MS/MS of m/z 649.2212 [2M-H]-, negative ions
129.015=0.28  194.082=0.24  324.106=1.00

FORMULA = C16H17F2NO4
PRECURSOR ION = C32H33F4N2O8-
FRAGMENTS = 194.082 C10H12NO3-
RDBE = 8
SMILES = O=C(O)C1CC1C(=O)N1CCC(Oc2ccc(F)cc2F)CC1
INSTRUMENT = Bruker timsTOF Pro 2
COLLISION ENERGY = stepped 20/40/60 eV
CCS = 237.6
